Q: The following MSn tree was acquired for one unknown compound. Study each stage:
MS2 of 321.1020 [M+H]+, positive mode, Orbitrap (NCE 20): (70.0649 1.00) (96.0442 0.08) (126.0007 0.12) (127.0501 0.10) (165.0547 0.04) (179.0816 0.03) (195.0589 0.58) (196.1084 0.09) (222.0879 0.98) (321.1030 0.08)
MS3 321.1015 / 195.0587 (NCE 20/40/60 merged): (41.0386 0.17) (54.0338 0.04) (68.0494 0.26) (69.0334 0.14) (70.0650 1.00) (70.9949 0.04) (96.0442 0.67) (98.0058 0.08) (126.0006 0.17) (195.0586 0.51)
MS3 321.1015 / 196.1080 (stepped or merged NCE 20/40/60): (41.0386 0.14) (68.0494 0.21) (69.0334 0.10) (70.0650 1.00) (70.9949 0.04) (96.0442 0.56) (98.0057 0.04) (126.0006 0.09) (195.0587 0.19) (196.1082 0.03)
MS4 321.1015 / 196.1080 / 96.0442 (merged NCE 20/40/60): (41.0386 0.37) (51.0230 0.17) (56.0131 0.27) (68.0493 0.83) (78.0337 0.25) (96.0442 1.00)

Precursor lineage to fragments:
C14H17N4O3S+, minus C5H6N2O2 gives C9H11N2OS+
C14H17N4O3S+, minus C5H3NOS gives C9H14N3O2+, minus C4H8N2O gives C5H6NO+
Give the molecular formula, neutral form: C14H16N4O3S. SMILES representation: COc1nccnc1OC1CCN(C(=O)Nc2cccs2)C1.
